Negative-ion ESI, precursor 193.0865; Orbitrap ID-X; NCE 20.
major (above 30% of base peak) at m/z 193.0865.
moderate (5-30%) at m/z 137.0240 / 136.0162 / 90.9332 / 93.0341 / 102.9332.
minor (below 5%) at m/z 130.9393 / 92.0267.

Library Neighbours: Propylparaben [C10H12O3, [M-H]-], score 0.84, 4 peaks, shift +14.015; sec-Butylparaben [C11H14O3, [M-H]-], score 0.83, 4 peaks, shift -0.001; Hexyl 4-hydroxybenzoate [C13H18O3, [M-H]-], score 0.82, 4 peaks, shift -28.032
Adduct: [M-H]-
Formula: C11H14O3
Class: Benzenoids > Benzene and substituted derivatives > Benzoic acids and derivatives
Name: Butyl 4-hydroxybenzoate
Smiles: CCCCOC(=O)c1ccc(O)cc1
